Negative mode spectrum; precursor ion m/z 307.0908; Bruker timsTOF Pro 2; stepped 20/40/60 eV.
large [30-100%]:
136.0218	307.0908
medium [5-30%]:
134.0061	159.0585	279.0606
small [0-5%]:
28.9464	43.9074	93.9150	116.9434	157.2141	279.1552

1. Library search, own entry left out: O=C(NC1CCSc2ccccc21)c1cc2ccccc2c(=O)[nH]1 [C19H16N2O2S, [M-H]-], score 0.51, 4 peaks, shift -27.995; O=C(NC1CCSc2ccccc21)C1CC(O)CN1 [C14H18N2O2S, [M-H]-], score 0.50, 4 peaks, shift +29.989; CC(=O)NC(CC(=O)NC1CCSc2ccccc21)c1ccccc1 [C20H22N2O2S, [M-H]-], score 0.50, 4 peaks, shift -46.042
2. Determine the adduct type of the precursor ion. [M-H]-
3. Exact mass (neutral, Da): 308.0983
4. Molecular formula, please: C18H16N2OS
5. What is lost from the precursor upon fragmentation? C2H4 (ethylene) to 279.0606
6. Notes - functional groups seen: amide; thioether; benzene ring; indole
7. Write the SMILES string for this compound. O=C(NC1CCSc2ccccc21)c1cc2ccccc2[nH]1
8. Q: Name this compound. N-(3,4-dihydro-2H-1-benzothiopyran-4-yl)-1H-indole-2-carboxamide
